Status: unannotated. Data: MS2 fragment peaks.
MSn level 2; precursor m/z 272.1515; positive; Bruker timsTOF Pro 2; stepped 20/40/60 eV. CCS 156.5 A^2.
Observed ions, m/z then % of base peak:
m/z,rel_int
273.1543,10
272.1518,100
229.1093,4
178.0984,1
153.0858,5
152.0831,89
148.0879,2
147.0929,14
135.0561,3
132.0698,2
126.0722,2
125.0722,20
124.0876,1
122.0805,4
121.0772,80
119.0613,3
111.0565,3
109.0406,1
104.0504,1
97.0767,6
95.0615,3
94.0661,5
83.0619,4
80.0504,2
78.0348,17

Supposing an [M+H]+ ion, M works out to 272.1515 - 1.0073 = 271.1442 Da.
Q: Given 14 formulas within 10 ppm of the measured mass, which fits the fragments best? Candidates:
C11H18FN5O2 -0.8 ppm, 92%
C12H22N3O2P -2.7 ppm, 90%
C14H17N5O +3.4 ppm, 92%
C11H21N5OS -9.1 ppm, 90%
Parsimony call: C14H17N5O (+3.4 ppm, RDBE 9) beats C11H18FN5O2, which covers the fragments equally but needs more heteroatom kinds.
Annotated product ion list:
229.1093 C12H13N4O+, loss of C2H5N
152.0831 C7H10N3O+, loss of C7H8N2
147.0929 C9H11N2+, loss of C5H7N3O
121.0772 C7H9N2+, loss of C7H9N3O
119.0613 C7H7N2+, loss of C7H11N3O
83.0619 C4H7N2+, loss of C10H11N3O
78.0348 C5H4N+, loss of C9H14N4O
For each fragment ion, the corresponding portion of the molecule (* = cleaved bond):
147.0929 *CCN(CC*)c1ccccn1
83.0619 *N1CCN(*)CC1
78.0348 *c1ccccn1
The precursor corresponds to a C14H17N5O species with structure C1CN(c2nccn(C)c2=O)CCN1c1ccccn1.
